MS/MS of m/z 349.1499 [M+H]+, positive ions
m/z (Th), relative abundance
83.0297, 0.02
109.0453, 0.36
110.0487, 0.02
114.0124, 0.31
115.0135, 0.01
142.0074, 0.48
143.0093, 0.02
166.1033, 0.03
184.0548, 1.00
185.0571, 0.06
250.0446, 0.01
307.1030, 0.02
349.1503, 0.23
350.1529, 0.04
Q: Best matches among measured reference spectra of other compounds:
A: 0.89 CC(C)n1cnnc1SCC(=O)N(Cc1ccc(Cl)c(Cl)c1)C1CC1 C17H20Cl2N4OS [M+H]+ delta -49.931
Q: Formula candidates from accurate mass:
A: C13H24ClF3N2O3 (-0.4 ppm), C9H23ClF2N8S (+0.9 ppm), C14H22F2N4O2S (-1.5 ppm), C17H21FN4OS (+1.8 ppm); 69 CHNOPSFCl formulas within 10 ppm
Q: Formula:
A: C17H21FN4OS
Q: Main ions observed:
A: 184.0548 C7H10N3OS+; 142.0074 C4H4N3OS+; 109.0453 C7H6F+
Q: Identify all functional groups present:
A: amide; thioether; benzene ring; aryl fluoride
Q: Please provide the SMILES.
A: CC(C)n1cnnc1SCC(=O)N(Cc1ccccc1F)C1CC1
Q: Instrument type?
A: Bruker timsTOF Pro 2
Q: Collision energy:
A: stepped 20/40/60 eV
Q: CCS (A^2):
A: 178.5
